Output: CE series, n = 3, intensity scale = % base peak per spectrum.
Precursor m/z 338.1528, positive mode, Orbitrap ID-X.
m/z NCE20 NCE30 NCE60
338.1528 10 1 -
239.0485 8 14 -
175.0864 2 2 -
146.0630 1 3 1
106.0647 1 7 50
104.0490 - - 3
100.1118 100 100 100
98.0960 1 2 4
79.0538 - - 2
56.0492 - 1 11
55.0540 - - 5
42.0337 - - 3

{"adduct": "[M+H]+", "fragments": "239.0485 C10H11N2O3S+; 106.0647 C7H8N+; 100.1118 C6H14N+; 56.0492 C3H6N+", "formula": "C16H23N3O3S", "smiles": "CC1CCN(S(=O)(=O)NC2CCN(c3ccccc3)C2=O)CC1", "name": "4-methyl-N-(2-oxo-1-phenylpyrrolidin-3-yl)piperidine-1-sulfonamide"}
